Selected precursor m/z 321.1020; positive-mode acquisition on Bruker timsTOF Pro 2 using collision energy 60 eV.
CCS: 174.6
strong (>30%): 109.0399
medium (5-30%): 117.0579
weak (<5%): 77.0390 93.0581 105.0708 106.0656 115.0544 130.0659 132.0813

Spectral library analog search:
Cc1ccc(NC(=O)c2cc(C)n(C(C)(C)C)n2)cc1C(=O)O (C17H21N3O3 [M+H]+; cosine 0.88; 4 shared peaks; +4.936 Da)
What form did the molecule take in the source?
[M+H]+
Which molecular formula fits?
C14H16N4O3S
What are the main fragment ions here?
109.0399 C5H5N2O+; 93.0581 C6H7N+; 77.0390 C6H5+
Which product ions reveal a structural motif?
77.0390 = phenyl
Functional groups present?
amide; aniline nitrogen; sulfonamide; benzene ring; pyrazole
Inferred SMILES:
Cc1cc(C(=O)N2CC(S(=O)(=O)Nc3ccccc3)C2)[nH]n1
